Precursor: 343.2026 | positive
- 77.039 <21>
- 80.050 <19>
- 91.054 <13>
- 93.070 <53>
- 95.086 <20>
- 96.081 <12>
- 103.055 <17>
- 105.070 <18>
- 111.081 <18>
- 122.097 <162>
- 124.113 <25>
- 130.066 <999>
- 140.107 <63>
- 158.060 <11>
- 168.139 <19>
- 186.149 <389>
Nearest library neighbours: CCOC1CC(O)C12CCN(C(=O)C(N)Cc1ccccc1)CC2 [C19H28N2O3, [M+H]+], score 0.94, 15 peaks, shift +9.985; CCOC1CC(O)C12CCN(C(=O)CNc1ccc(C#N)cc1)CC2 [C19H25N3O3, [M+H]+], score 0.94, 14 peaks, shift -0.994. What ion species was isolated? [M+H]+. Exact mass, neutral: 342.1943. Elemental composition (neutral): C20H26N2O3. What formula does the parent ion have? C20H27N2O3+. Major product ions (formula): 186.149 C10H20NO2+, 140.107 C8H14NO+, 130.066 C9H8N+, 122.097 C8H12N+, 93.070 C7H9+. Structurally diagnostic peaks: 130.066 = indolylmethyl (quinolinium); 77.039 = phenyl. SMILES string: CCOC1CC(O)C12CCN(C(=O)Cc1c[nH]c3ccccc13)CC2. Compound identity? 1-{1-ethoxy-3-hydroxy-7-azaspiro[3.5]nonan-7-yl}-2-(1H-indol-3-yl)ethan-1-one. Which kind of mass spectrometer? Bruker timsTOF Pro 2. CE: 40 eV. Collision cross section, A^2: 186.1.
